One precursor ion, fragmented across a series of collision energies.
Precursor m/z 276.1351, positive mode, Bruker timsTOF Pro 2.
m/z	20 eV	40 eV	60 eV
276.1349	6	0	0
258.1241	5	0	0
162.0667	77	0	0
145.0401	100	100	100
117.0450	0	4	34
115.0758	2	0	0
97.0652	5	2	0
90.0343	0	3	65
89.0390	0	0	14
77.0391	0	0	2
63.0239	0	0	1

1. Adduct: [M+H]+
2. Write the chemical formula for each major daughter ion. 162.0667 C8H8N3O+, 145.0401 C8H5N2O+, 117.0450 C7H5N2+, 90.0343 C6H4N+
3. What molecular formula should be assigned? C14H17N3O3
4. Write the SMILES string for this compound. O=C(NC1(CO)CCOCC1)c1n[nH]c2ccccc12
